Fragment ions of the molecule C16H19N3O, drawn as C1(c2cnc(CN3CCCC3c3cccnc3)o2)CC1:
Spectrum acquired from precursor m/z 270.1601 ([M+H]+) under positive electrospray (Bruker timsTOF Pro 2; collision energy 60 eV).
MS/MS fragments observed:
Minor (<5%): [77.0392 [C6H5+], 80.0504 [C5H6N+], 89.0392 [C7H5+], 90.0467 [C7H6+], 91.0546 [C7H7+], 92.0500 [C6H6N+], 93.0580 [C6H7N+], 106.0661 [C7H8N+]]
Moderate (5-30%): [103.0555 [C8H7+], 115.0554 [C9H7+], 132.0813 [C9H10N+]]
Major (>30%): [117.0582 [C8H7N+], 130.0660 [C9H8N+]]
